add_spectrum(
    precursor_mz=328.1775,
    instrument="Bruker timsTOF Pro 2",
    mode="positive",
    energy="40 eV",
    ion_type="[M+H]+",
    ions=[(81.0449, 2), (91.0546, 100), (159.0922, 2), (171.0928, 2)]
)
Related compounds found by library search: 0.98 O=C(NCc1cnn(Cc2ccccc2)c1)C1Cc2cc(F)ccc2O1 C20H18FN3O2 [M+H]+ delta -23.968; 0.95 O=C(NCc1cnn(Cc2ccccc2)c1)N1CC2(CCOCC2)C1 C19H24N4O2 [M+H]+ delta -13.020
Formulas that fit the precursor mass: C14H22FN5O3 (-1.4 ppm), C17H21N5O2 (+2.1 ppm), C15H26N3O3P (-2.9 ppm), C11H23F2N5O4 (-4.9 ppm); 30 CHNOPSFCl formulas within 10 ppm
Formula: C17H21N5O2
Which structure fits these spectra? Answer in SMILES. N1(C(=O)NCc2ccc(Cn3ccnc3)cc2)CC(=O)N(CC)C1
